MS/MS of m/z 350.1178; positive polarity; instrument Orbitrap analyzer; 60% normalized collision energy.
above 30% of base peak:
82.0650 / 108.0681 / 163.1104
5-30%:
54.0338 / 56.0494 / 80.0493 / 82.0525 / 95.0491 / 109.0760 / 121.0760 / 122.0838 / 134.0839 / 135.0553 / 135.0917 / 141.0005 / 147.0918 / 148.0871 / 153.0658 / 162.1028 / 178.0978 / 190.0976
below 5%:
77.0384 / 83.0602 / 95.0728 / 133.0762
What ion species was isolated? [M+H]+. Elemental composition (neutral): C16H19N3O4S. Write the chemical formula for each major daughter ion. 190.0976 C10H12N3O+; 163.1104 C9H13N3+; 153.0658 C7H9N2O2+; 134.0839 C8H10N2+; 121.0760 C7H9N2+; 108.0681 C6H8N2+; 82.0650 C5H8N+; 82.0525 C4H6N2+. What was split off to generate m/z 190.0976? C6H8O3S. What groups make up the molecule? carboxylic acid, sulfonamide, benzene ring, piperidine, imidazole. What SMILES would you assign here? Cc1[nH]c(C2CCN(S(=O)(=O)c3ccccc3)CC2)nc1C(=O)O.
